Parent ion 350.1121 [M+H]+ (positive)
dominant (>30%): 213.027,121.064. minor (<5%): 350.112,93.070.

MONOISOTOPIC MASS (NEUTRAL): 349.1038. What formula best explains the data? C17H14F3N3O2. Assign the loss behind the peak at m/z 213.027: C8H11NO. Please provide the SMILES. O=C(NCCc1ccc(O)cc1)c1ccc2nc(C(F)(F)F)[nH]c2c1. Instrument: Orbitrap ID-X. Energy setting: NCE 30.
